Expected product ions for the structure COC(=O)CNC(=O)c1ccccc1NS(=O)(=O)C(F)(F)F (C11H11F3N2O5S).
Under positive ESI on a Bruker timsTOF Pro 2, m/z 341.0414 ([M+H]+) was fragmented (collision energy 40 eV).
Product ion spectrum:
dominant: 119.0367 [C7H5NO+]
intermediate: 251.9942 [C8H5F3NO3S+] / 165.9962 / 92.0259 / 90.0554 [C3H8NO2+] / 168.0253
minor: 110.0067 / 91.0422
